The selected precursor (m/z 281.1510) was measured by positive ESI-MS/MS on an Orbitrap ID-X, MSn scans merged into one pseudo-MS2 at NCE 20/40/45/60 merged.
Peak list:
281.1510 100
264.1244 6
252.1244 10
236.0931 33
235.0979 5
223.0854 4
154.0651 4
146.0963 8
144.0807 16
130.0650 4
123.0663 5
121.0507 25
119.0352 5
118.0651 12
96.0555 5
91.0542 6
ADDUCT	[M+H]+
NEUTRAL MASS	280.1436
FORMULA	C15H16N6
SMILES	NCCC1CN(c2ncnc3[nH]ncc23)c2ccccc21
